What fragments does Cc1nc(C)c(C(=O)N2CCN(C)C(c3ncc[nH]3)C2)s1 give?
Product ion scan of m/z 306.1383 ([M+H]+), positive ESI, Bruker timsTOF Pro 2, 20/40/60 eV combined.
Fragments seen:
70.995 140
97.076 204 C5H9N2+
98.084 173 C5H10N2+
112.022 423 C5H6NS+
140.017 866 C6H6NOS+
238.101 999 C11H16N3OS+
306.139 274 C14H20N5OS+
